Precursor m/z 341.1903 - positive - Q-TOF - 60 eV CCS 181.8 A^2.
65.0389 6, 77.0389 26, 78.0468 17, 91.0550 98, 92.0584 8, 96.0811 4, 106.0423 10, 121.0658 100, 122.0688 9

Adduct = [M+H]+
Neutral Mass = 340.1821
Candidate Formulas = C13H27F2N4O2P (-2.8 ppm), C17H28N2O3S (+2.8 ppm), C16H30ClFO4 (+4.0 ppm), C10H25FN8O2S (+7.4 ppm); 40 CHNOPSFCl formulas within 10 ppm
Formula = C17H28N2O3S
Precursor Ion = C17H29N2O3S+
Fragments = 121.0658 C8H9O+; 106.0423 C7H6O+; 91.0550 C7H7+; 78.0468 C6H6+; 77.0389 C6H5+
Smiles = COc1cccc(CN2CCCC(CNS(=O)(=O)C(C)C)C2)c1
Name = N-({1-[(3-methoxyphenyl)methyl]piperidin-3-yl}methyl)propane-2-sulfonamide
